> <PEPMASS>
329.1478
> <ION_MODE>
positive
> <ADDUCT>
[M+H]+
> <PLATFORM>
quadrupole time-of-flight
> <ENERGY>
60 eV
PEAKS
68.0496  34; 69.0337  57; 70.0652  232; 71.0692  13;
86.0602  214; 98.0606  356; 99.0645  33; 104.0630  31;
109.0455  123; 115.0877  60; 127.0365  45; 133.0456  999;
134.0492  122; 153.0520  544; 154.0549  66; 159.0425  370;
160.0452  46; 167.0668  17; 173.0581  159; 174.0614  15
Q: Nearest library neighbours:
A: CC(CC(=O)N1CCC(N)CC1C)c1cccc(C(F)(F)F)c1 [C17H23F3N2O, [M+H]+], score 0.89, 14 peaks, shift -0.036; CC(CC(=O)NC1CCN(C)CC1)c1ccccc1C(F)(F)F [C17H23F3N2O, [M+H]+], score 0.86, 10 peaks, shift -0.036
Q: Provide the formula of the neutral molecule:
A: C16H19F3N2O2
Q: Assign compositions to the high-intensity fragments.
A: 173.0581 C9H8F3+; 159.0425 C8H6F3+; 98.0606 C5H8NO+; 86.0602 C4H8NO+; 70.0652 C4H8N+
Q: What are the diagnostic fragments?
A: 70.0652 = pyrrolinium (proline/pyrrolidine immonium)
Q: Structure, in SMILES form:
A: CC(CC(=O)N1CCC(C(N)=O)C1)c1ccc(C(F)(F)F)cc1
